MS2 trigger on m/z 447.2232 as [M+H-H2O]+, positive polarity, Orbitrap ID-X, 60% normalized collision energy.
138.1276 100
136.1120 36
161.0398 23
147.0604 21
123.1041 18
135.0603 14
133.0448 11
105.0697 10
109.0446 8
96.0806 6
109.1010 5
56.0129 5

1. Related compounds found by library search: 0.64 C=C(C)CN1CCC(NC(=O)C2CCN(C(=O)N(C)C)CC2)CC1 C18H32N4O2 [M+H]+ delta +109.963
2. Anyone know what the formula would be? C28H30F2N2O2
3. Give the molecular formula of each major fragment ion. 161.0398 C10H6FO+, 147.0604 C10H8F+, 138.1276 C9H16N+, 136.1120 C9H14N+, 135.0603 C9H8F+, 133.0448 C9H6F+, 123.1041 C8H13N+, 105.0697 C8H9+
4. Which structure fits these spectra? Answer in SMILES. CC1(C)C=C(CN2CC(=Cc3ccc(F)cc3)C(=O)C(=Cc3ccc(F)cc3)C2)C(C)(C)N1O
